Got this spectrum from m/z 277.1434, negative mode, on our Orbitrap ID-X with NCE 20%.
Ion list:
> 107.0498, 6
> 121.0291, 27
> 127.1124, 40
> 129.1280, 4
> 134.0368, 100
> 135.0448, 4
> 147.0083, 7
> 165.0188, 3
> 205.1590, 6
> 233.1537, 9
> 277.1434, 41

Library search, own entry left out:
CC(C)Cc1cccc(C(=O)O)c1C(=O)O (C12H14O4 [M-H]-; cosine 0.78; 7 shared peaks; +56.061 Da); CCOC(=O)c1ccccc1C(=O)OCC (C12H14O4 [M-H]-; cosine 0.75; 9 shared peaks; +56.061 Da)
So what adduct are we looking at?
[M-H]-
Candidate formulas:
C17H23FS (+0.8 ppm), C11H23ClN4O2 (-1.0 ppm), C16H22O4 (-4.1 ppm); 7 CHNOPSFCl formulas within 5 ppm
Which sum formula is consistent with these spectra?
C16H22O4
To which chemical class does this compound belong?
Benzene and substituted derivatives / Benzoic acids and derivatives
What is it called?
2-[(2~{S})-2-ethylhexoxy]carbonylbenzoic acid
Inferred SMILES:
c1ccc(C(=O)O)c(C(=O)OCC(CC)CCCC)c1
List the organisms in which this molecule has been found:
Eichhornia crassipes, Artemisia baldshuanica
